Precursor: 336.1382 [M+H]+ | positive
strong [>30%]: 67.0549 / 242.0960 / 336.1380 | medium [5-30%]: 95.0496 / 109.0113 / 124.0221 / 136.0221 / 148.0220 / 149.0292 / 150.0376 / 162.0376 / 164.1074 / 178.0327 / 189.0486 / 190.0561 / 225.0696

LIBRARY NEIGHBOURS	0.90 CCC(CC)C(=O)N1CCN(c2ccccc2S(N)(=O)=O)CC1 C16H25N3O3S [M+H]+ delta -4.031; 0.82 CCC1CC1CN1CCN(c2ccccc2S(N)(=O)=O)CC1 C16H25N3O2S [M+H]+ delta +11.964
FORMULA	C16H21N3O3S
PRECURSOR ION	C16H22N3O3S+
FRAGMENTS	242.0960 C10H16N3O2S+; 225.0696 C10H13N2O2S+; 67.0549 C5H7+
RDBE	8
SMILES	NS(=O)(=O)c1ccccc1N1CCN(C(=O)C2CC=CC2)CC1
INSTRUMENT	Bruker timsTOF Pro 2
COLLISION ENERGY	stepped 20/40/60 eV
CCS	179.6
